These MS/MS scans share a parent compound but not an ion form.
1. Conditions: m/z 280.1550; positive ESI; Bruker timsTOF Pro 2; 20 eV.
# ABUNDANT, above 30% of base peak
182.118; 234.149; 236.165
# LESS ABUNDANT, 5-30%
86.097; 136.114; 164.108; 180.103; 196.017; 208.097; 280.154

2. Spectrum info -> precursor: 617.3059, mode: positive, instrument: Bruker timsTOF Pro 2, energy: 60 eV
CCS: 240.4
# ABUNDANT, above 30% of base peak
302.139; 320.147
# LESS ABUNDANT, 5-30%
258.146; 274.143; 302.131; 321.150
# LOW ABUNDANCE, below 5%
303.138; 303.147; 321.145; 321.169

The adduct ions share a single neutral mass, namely 297.1583 from 280.1550 as [M+H-H2O]+; 297.1583 from 617.3059 as [2M+Na]+.
{"formula": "C15H23NO5", "fragments": "from the [2M+Na]+ precursor, 320.147 C15H23NNaO5+, 258.146 C14H21NNaO2+", "smiles": "C1CC(OC(=O)N2CCCC(O)(C3(C(=O)O)CCC3)C2)C1"}
